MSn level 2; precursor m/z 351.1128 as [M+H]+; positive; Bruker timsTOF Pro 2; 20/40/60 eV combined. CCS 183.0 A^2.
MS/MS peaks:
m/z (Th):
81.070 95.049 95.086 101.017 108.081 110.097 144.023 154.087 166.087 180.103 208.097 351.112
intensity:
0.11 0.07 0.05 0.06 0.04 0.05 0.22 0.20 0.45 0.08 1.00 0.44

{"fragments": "208.097 C11H14NO3+; 166.087 C9H12NO2+; 154.087 C8H12NO2+; 144.023 C4H6N3OS+; 81.070 C6H9+", "formula": "C15H18N4O4S", "groups": "amide, imide, thiazole", "smiles": "C1CCCC2C(=O)N(CCC(=O)Nc3ncc(C(N)=O)s3)C(=O)C12"}
